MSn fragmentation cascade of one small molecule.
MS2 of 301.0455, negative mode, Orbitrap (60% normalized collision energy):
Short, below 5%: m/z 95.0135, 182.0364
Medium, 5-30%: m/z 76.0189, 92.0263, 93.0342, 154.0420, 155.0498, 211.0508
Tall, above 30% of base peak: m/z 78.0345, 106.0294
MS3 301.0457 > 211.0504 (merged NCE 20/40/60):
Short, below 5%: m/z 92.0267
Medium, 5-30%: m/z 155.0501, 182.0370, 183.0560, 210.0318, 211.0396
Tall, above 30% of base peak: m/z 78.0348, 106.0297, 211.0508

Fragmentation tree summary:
C14H9N2O6- -(C2H2O4)-> C12H7N2O2-
ADDUCT	[M-H]-
FORMULA	C14H10N2O6
CLASS	Azobenzenes
SMILES	C(=O)(O)c1cc(N=Nc2ccc(O)c(C(=O)O)c2)ccc1O
NAME	Olsalazine
